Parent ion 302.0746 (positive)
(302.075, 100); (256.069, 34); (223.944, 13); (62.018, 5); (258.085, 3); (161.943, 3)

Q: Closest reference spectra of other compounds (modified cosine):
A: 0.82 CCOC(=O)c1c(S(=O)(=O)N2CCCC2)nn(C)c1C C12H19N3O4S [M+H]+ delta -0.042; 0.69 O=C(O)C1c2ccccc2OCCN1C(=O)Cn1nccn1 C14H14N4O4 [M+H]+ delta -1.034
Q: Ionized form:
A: [M+H]+
Q: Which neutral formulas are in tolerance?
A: C9H15Cl2F2N5 (+0.2 ppm), C12H10F3N3O3 (-0.3 ppm), C10H7N9O3 (+0.5 ppm), C8H16ClN3O7 (-1.2 ppm), C10H21ClNO3PS (+1.6 ppm); 26 CHNOPSFCl formulas within 5 ppm
Q: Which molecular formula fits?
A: C12H10F3N3O3
Q: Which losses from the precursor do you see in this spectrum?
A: CO2 (carbon dioxide) to 258.085; CH2O2 (formic acid (or H2O + CO)) to 256.069
Q: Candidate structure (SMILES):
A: C(F)(F)(F)c1cn2ccc(C(=O)NC(C)C(=O)O)cc2n1
Q: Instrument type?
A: Orbitrap ID-X
Q: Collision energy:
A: NCE 20
